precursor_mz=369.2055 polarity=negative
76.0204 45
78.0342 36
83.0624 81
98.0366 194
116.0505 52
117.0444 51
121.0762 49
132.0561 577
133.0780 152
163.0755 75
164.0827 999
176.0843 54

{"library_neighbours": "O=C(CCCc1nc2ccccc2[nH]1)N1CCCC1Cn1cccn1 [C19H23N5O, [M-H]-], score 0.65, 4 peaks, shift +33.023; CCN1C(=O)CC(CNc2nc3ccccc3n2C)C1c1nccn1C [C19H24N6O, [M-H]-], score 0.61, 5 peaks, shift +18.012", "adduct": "[M-H]-", "formula": "C19H26N6O2", "fragments": "176.0843 C9H10N3O-; 164.0827 C8H10N3O-; 132.0561 C7H6N3-; 116.0505 C8H6N-; 98.0366 C3H4N3O-", "smiles": "CNc1ncccc1C(=O)N1CCC(C2CC2)C1c1n[nH]c(=O)n1C(C)C", "instrument": "Bruker timsTOF Pro 2", "collision_energy": "60 eV", "ccs": "193.0"}
